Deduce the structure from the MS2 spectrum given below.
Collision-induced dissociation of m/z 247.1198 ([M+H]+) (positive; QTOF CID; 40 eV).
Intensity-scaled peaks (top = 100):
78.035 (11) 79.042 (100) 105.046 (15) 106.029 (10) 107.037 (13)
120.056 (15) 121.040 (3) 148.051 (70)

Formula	C12H14N4O2
Name	N-{2-[5-(pyridin-4-yl)-1,2,4-oxadiazol-3-yl]propan-2-yl}acetamide
Smiles	CC(=O)NC(C)(C)c1noc(-c2ccncc2)n1
